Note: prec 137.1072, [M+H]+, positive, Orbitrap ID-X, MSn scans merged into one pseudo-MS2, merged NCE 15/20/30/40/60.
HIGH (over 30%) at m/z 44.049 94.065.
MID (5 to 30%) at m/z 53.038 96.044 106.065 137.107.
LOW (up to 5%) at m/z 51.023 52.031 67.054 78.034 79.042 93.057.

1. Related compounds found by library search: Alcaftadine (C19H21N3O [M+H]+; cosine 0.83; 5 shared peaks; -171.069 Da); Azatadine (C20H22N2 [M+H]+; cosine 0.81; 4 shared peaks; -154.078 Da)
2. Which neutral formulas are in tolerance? C8H12N2 (-0.9 ppm)
3. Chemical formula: C8H12N2
4. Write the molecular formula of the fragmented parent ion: C8H13N2+
5. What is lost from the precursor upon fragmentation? CH5N (methylamine) to 106.065
6. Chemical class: Amines
7. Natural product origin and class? Alkaloids; Nicotinic acid alkaloids
8. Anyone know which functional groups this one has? secondary amine; pyridine
9. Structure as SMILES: CNCCc1ccccn1
10. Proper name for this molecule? betahistine
11. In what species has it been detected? Caenorhabditis elegans
